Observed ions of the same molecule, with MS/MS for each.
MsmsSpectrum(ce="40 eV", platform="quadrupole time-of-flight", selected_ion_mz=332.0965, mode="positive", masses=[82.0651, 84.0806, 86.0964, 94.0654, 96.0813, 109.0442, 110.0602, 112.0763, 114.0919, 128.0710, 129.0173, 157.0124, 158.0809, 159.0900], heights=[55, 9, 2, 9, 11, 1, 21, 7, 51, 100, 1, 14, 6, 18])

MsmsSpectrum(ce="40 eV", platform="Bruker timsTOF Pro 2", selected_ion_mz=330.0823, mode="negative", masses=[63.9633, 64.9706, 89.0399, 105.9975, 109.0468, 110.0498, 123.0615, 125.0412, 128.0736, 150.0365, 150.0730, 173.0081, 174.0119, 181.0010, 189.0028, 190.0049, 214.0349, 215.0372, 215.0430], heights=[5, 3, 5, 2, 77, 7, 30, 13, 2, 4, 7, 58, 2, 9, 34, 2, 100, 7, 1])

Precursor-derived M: 331.0892 from 332.0965 as [M+H]+; 331.0896 from 330.0823 as [M-H]-.
Q: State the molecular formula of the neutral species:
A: C14H18FNO5S
Q: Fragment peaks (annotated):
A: from the [M-H]- precursor, 214.0349 C9H9FNO2S-, 173.0081 C7H6FO2S-, 109.0468 C7H6F-, 89.0399 C7H5-, 63.9633 O2S-
Q: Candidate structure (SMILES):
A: c1(S(=O)(=O)N2CC(C)(C)OCC2C(=O)O)ccc(C)c(F)c1
